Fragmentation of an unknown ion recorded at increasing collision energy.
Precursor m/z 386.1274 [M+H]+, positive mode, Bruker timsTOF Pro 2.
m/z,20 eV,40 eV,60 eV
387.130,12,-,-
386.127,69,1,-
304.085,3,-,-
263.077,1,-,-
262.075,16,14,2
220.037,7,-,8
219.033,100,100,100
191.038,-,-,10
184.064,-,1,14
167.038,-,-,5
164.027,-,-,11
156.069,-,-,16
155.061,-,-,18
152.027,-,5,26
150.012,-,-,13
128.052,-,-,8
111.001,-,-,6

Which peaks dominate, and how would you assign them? 262.075 C13H13ClN3O+; 219.033 C11H8ClN2O+; 156.069 C10H8N2+; 155.061 C10H7N2+
Neutral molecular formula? C20H20ClN3O3
Annotation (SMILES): Cc1ccc(C2COCCN2C(=O)c2cnn(-c3ccccc3Cl)c2C)o1
Substance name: 4-[1-(2-chlorophenyl)-5-methyl-1H-pyrazole-4-carbonyl]-3-(5-methylfuran-2-yl)morpholine
